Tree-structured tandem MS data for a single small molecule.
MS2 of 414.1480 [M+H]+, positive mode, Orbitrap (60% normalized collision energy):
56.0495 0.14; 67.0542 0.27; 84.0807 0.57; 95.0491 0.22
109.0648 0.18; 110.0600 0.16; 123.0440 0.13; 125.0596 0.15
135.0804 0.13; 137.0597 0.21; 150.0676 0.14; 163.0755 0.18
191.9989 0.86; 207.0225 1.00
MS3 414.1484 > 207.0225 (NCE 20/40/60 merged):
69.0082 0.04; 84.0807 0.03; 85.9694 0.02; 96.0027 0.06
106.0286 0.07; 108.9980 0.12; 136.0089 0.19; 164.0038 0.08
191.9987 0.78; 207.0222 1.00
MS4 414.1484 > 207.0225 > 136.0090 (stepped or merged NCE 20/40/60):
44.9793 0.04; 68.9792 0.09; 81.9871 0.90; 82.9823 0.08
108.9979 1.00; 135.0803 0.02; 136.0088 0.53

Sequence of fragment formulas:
C21H24N3O4S+ -(C12H17NO2)-> C9H7N2O2S+ -(C3H3O2)-> C6H4N2S+
What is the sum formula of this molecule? C21H23N3O4S. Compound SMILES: COc1ccc(OC2CCN(C(=O)Nc3nc4c(OC)cccc4s3)CC2)cc1.
